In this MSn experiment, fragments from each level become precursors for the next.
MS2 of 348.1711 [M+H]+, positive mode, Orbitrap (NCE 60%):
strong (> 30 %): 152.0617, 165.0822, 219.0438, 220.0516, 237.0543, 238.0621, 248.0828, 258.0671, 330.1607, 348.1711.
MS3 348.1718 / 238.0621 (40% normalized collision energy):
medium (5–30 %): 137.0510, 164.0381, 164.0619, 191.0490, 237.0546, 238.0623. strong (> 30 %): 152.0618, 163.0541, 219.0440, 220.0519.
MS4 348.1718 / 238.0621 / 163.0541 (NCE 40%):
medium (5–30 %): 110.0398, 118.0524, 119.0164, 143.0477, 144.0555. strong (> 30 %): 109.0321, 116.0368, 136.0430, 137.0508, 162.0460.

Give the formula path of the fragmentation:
C18H23FN3O3+, minus C8H14 gives C10H9FN3O3+
Question: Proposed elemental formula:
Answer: C18H22FN3O3
Question: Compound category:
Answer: Organoheterocyclic compounds > Quinolines and derivatives > Quinoline carboxylic acids
Question: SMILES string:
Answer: CCn1cc(C(=O)O)c(=O)c2c(N)c(F)c(NC3CCCCC3)cc21
